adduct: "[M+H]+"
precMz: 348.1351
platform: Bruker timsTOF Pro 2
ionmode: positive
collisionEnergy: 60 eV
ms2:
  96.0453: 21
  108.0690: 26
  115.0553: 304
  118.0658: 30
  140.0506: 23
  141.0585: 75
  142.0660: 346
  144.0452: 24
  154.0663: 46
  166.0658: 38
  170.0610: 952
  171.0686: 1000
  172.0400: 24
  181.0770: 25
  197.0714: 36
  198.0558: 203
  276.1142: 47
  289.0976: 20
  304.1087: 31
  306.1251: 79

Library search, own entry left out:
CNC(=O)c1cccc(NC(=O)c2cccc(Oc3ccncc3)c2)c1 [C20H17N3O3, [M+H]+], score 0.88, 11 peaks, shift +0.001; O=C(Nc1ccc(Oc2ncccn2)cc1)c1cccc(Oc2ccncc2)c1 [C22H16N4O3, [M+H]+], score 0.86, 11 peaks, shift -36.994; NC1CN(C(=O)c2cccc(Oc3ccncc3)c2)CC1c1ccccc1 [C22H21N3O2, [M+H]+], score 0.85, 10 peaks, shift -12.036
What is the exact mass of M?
347.1270
Formula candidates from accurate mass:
C20H17N3O3 (+2.4 ppm), C15H18ClN7O (+4.9 ppm), C15H26ClN3S2 (+6.2 ppm), C11H20F3N3O6 (-7.5 ppm); 76 CHNOPSFCl formulas within 10 ppm
Assigned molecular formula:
C20H17N3O3
functional_groups:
amide; benzene ring; pyridine
Structure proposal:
CC(=O)Nc1cccc(NC(=O)c2cccc(Oc3ccncc3)c2)c1
